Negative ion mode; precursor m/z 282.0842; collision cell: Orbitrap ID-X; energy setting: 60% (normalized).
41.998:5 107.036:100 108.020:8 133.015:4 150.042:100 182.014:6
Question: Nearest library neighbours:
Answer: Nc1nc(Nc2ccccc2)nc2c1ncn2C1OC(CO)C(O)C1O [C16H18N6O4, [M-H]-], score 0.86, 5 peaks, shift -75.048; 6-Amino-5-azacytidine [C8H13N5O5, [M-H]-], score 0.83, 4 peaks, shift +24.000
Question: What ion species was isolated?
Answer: [M-H]-
Question: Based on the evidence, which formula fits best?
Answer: C10H13N5O5
Question: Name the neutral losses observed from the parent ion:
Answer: C5H8O4 (an anhydropentose) to 150.042
Question: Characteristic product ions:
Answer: 41.998 = cyanate
Question: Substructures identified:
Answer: alcohol, imidazole, pyrimidine
Question: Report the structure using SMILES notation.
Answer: Nc1[nH]c(=O)nc2c1ncn2C1OC(CO)C(O)C1O
Question: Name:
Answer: isoguanosine
Question: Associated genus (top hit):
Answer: Croton
